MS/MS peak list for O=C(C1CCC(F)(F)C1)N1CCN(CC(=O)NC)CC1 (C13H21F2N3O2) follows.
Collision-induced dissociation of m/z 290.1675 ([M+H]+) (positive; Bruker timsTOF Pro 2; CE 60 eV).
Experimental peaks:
low: 65.0395 83.0613 [C4H7N2+] 156.0826 202.1047 [C10H14F2NO+] | mid: 70.0661 [C4H8N+] 84.0690 [C4H8N2+] 99.0921 [C5H11N2+] 105.0516 [C5H7F2+] | high: 85.0457 [C5H6F+]
